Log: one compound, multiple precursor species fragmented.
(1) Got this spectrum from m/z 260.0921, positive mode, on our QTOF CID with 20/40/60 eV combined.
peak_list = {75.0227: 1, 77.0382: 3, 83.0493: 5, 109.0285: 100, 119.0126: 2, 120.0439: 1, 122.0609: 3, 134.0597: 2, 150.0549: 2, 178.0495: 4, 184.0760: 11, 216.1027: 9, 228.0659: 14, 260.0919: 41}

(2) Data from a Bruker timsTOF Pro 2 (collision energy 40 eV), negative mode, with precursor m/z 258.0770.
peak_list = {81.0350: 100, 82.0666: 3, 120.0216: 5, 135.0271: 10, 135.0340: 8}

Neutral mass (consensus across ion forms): 259.0848 from 260.0921 as [M+H]+, 259.0843 from 258.0770 as [M-H]-
Give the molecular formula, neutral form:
C14H13NO4
Fragment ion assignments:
from the [M+H]+ precursor, 228.0659 C13H10NO3+, 216.1027 C13H14NO2+, 184.0760 C12H10NO+, 109.0285 C6H5O2+, 83.0493 C5H7O+
What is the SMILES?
c1(NC(=O)c2ccc(C)o2)ccc(C(=O)OC)cc1
